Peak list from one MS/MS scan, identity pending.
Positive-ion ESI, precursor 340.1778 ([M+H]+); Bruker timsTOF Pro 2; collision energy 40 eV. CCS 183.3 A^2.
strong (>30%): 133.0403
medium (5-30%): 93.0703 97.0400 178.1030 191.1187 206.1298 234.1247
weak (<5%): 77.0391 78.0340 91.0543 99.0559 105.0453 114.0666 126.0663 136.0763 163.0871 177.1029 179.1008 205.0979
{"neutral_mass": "339.1695", "precursor_ion": "C18H22N5O2+", "formula": "C18H21N5O2", "smiles": "CCc1nnc(C23CCCC2CN(C(=O)c2ccc(C#N)n2C)C3)o1"}
